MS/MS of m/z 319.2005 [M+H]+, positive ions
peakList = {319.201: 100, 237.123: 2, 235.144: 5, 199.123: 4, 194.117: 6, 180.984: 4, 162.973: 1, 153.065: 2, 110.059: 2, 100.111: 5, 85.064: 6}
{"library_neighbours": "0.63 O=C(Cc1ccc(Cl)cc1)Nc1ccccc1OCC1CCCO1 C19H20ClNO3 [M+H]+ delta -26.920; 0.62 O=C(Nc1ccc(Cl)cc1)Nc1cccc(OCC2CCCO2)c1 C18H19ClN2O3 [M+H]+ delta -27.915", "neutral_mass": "318.1943", "candidate_formulas": "C12H27N6O2P (-0.3 ppm), C18H29ClF2 (+2.0 ppm), C8H24F2N8O3 (-2.3 ppm), C18H26N2O3 (-3.5 ppm), C14H22N8O (+4.9 ppm); 10 CHNOPSFCl formulas within 5 ppm", "formula": "C18H26N2O3", "fragments": "235.144 C13H19N2O2+; 199.123 C13H15N2+; 194.117 C11H16NO2+; 100.111 C6H14N+; 85.064 C5H9O+", "rdbe": "7", "groups": "urea, benzene ring", "smiles": "O=C(Nc1ccc(OCC2CCCO2)cc1)NC1CCCCC1", "instrument": "Orbitrap ID-X", "collision_energy": "NCE 20"}
